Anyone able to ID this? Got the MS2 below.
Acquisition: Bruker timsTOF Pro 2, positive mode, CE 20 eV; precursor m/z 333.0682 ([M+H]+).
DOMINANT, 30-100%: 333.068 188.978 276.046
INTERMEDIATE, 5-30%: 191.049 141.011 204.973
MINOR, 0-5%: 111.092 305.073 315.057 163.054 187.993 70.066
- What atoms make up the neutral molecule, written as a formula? C13H17ClN2O4S
- Write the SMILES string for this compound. COc1ccc(Cl)c(S(=O)(=O)NC2C(=O)NCC2(C)C)c1
